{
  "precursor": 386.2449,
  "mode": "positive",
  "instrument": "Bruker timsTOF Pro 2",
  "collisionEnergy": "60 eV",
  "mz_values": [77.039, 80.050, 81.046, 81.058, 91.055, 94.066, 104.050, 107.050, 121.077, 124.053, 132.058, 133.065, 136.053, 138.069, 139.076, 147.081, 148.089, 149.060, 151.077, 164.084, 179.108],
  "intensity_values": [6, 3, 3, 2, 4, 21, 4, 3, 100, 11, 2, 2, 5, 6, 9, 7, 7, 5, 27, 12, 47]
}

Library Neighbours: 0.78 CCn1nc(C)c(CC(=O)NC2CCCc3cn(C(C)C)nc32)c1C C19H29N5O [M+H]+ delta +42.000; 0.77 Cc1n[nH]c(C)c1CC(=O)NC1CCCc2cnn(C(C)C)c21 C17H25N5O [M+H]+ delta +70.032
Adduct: [M+H]+
Formula: C22H31N3O3
Fragments: 179.108 C11H15O2+; 147.081 C10H11O+; 139.076 C8H11O2+; 121.077 C7H9N2+; 94.066 C6H8N+
Groups: amide, methoxy, benzene ring, pyrazole
Smiles: COc1ccc(C(C)(C)C(=O)NC2CCCc3cnn(C(C)C)c32)cc1OC
